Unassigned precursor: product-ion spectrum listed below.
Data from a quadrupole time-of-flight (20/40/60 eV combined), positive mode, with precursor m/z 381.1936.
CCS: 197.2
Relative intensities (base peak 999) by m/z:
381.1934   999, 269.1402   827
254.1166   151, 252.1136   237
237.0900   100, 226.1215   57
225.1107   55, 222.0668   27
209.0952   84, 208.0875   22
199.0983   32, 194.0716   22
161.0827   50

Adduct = [M+H]+
Formula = C21H24N4O3
Groups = amide, methoxy, benzene ring, pyrimidine
Name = N-[7-(4-methoxyphenyl)-5,6-dimethyl-7H-pyrrolo[2,3-d]pyrimidin-4-yl]oxane-4-carboxamide
Smiles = COc1ccc(-n2c(C)c(C)c3c(NC(=O)C4CCOCC4)ncnc32)cc1
